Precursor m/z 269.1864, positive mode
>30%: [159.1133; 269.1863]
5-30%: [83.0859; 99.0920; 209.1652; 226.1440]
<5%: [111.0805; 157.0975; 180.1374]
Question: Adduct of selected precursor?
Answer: [M+H]+
Question: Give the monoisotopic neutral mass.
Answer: 268.1787
Question: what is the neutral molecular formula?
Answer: C14H24N2O3
Question: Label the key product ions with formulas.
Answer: 226.1440 C12H20NO3+; 209.1652 C12H21N2O+; 159.1133 C7H15N2O2+; 157.0975 C7H13N2O2+; 111.0805 C7H11O+; 99.0920 C5H11N2+; 83.0859 C6H11+
Question: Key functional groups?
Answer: carboxylic acid; amide; tertiary amine; piperazine
Question: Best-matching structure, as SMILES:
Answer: O=C(O)CCN1CCN(C(=O)C2CCCCC2)CC1
Question: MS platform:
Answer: Bruker timsTOF Pro 2
Question: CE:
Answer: 20 eV
Question: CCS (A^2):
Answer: 170.2
